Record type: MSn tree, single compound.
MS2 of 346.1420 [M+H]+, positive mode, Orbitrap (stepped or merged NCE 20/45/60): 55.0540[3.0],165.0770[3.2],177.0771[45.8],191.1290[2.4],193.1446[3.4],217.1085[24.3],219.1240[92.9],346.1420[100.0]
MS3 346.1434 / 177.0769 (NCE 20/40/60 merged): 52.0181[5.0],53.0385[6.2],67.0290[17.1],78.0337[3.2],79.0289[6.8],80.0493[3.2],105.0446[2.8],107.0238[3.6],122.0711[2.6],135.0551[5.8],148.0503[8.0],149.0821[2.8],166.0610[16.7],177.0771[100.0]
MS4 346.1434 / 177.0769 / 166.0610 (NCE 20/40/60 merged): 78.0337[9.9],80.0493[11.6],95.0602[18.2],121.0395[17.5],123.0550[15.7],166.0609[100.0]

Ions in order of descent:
C17H21ClN5O+, minus C9H12ClN gives C8H9N4O+
Formula: C17H20ClN5O. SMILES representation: Cc1nc(N2CCCC2)nc(C)c1NC(=O)Nc1ccccc1Cl.
